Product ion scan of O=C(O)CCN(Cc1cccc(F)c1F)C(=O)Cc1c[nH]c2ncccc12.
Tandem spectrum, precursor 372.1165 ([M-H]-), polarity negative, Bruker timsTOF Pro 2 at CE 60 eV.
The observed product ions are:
93.0148 114 C6H2F-
111.0245 181
113.0208 999 C6H3F2-
